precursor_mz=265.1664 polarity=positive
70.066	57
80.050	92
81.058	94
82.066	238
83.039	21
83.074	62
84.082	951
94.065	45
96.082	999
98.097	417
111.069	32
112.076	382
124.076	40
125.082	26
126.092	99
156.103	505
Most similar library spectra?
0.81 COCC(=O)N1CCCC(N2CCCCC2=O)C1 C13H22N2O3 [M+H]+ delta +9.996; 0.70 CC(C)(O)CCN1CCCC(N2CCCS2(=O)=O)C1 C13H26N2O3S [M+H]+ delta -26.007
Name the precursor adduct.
[M+H]+
Formulas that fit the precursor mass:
C13H20N4O2 (+1.9 ppm), C10H21FN4O3 (-2.4 ppm), C11H25N2O3P (-4.4 ppm), C12H25ClN2O2 (-5.0 ppm); 7 CHNOPSFCl formulas within 10 ppm
Assigned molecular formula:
C13H20N4O2
For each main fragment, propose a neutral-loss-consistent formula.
156.103 C8H14NO2+; 96.082 C6H10N+; 84.082 C5H10N+
Q: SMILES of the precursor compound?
COCC(=O)N1CCCC1Cn1cc(C2CC2)nn1
Which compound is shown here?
1-[(2S)-2-[(4-cyclopropyl-1H-1,2,3-triazol-1-yl)methyl]pyrrolidin-1-yl]-2-methoxyethan-1-one
Which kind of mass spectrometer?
Bruker timsTOF Pro 2
Which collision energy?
60 eV
Collision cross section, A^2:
158.2
